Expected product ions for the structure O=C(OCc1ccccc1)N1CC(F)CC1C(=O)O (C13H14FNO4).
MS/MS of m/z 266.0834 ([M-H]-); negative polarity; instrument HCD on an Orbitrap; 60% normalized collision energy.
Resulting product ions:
66.034 100
107.050 80
135.044 14
41.998 13
105.034 7
